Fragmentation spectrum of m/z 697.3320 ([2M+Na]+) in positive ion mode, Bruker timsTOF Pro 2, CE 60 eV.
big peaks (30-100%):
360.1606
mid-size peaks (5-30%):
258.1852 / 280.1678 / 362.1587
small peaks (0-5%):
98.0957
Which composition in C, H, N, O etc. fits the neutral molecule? C18H27NO3S. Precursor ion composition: C36H54N2NaO6S2+. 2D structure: CCCC(C(=O)NC1CCCC(S(C)(=O)=O)C1)c1ccccc1.
